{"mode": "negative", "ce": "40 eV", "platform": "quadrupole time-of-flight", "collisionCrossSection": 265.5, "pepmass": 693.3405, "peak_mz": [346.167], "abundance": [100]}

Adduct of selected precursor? [2M-H]-
Formula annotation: C20H21N5O
Annotated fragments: 346.167 C20H20N5O-
